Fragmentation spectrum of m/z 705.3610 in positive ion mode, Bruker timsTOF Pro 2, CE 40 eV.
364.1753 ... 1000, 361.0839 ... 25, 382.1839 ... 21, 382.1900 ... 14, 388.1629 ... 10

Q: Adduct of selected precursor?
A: [2M+Na]+
Q: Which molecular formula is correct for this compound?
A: C18H23N5O2
